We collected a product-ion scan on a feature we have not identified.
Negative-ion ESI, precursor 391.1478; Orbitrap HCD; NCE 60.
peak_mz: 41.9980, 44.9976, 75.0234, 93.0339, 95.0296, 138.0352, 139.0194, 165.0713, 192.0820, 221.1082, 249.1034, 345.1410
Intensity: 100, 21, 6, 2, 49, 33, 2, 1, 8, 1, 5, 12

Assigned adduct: [M+HCOO]-. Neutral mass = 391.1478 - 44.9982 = 346.1496 Da.
Formula: C19H20F2N2O2, +0.9 ppm, RDBE 10 (one of 33 candidates at 5 ppm).
Breaking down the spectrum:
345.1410 C19H19F2N2O2-, loss of formic acid from the adduct (CH2O2)
95.0296 C6H4F-, loss of C14H17FN2O4
75.0234 C6H3-, loss of C14H18F2N2O4
41.9980 CNO-, loss of C19H21F2NO3; cyanate
The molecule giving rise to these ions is CC(C)(CNC(=O)c1cccc(F)c1)CNC(=O)c1cccc(F)c1 (C19H20F2N2O2).
